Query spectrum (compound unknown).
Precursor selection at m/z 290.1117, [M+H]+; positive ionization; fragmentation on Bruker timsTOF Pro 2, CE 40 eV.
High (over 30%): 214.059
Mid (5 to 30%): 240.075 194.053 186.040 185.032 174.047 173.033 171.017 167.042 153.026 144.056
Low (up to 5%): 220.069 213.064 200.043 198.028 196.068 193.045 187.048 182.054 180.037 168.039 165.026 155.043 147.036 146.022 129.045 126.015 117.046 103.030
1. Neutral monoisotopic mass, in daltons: 289.1038
2. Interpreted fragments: 214.059 C9H7F3N3+; 194.053 C9H6F2N3+; 174.047 C9H5FN3+; 167.042 C8H5F2N2+; 144.056 C8H6N3+
3. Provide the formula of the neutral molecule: C12H14F3N3O2
4. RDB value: 6
5. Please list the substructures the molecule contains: alcohol; methoxy; aniline nitrogen; nitrile; pyridine; trifluoromethyl
6. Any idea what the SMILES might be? COCC(O)CN(C)c1nc(C(F)(F)F)ccc1C#N
7. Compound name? 2-[(2-hydroxy-3-methoxypropyl)(methyl)amino]-6-(trifluoromethyl)pyridine-3-carbonitrile
